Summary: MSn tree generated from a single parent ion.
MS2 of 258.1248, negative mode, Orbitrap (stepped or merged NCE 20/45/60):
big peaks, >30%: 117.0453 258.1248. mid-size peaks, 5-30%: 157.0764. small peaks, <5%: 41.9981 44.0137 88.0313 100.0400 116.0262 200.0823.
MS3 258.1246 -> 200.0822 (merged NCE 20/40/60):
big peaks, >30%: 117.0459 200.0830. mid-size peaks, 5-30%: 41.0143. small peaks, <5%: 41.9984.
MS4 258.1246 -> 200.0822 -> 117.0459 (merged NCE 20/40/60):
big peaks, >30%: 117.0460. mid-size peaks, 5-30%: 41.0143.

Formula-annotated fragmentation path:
C14H16N3O2- -(C3H6O)-> C11H10N3O- -(C4H5NO)-> C7H5N2-
Anyone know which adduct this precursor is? [M-H]-
What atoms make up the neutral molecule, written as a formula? C14H17N3O2
Assigned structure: CC1CN(C(=O)c2n[nH]c3ccccc23)CCCO1
